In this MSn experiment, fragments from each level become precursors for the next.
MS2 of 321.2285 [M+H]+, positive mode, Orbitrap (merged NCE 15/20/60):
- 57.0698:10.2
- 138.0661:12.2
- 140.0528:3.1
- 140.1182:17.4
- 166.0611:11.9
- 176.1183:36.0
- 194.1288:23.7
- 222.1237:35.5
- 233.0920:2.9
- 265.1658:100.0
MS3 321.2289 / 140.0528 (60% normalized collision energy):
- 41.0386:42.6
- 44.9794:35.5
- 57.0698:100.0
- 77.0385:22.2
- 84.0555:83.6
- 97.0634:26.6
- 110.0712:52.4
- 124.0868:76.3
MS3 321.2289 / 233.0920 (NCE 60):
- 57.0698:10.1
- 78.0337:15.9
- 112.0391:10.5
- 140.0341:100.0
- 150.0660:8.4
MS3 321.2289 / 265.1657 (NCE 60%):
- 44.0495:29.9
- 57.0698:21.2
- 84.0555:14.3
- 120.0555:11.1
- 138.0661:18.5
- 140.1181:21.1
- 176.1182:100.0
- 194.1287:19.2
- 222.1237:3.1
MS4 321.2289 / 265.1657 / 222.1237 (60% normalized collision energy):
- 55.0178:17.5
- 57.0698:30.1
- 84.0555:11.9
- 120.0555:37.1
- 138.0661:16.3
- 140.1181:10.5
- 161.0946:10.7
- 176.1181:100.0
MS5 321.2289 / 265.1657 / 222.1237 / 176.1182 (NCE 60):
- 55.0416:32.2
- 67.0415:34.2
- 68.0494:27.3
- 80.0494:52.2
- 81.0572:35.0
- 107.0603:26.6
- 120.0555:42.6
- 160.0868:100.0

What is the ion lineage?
C17H29N4O2+, minus C4H8 gives C13H21N4O2+, minus C2H5N gives C11H16N3O2+, minus CH2O2 gives C10H14N3+
{"formula": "C17H28N4O2", "smiles": "CN1CC(C(=O)Nc2cc(C(C)(C)C)nn2C(C)(C)C)CC1=O"}
